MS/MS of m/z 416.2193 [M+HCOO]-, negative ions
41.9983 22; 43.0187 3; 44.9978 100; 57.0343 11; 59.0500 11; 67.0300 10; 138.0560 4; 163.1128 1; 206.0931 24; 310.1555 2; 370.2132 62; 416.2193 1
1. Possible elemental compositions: C13H31ClFN7O2 (-0.2 ppm), C21H29N3O3 (+0.6 ppm), C14H35ClN5O2P (-1.6 ppm), C16H32F3N3OS (-1.9 ppm); 21 CHNOPSFCl formulas within 5 ppm
2. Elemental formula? C21H29N3O3
3. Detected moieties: amide, alcohol, benzene ring, pyrazole
4. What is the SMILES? CC(C)OCc1ccccc1CC(=O)NC1CC(Cn2cccn2)CC1O
5. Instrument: Orbitrap ID-X, MSn scans merged into one pseudo-MS2
6. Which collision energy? stepped or merged NCE 15/20/40/60
